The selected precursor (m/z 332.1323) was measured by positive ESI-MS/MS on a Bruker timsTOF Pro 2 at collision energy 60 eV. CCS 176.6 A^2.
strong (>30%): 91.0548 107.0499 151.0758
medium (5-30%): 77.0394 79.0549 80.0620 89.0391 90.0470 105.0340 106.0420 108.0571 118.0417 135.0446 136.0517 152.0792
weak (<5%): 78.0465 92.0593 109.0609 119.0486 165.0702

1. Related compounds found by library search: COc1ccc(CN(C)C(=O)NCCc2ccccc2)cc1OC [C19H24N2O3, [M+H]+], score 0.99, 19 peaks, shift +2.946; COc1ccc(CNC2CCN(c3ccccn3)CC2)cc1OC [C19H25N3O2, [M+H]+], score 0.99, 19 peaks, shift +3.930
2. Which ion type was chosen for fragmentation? [M+H]+
3. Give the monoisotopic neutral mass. 331.1242
4. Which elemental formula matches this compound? C18H21NO3S
5. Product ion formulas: 151.0758 C9H11O2+, 135.0446 C8H7O2+, 107.0499 C7H7O+, 106.0420 C7H6O+, 91.0548 C7H7+
6. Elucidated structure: c1(CNC(=O)CSCc2ccccc2)ccc(OC)c(OC)c1
